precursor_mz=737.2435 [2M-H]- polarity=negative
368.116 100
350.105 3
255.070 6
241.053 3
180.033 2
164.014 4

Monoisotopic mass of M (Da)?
369.1244
Write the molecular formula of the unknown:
C20H20ClN3O2
Main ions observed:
368.116 C20H19ClN3O2-; 255.070 C15H12ClN2-
Elucidated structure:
O=C(O)C1CCCN1Cc1nc2cc(Cl)ccc2n1Cc1ccccc1
Can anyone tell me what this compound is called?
(2R)-1-[(1-benzyl-5-chloro-1H-1,3-benzodiazol-2-yl)methyl]pyrrolidine-2-carboxylic acid
Instrument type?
Bruker timsTOF Pro 2
Energy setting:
20/40/60 eV combined
CCS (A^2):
270.9
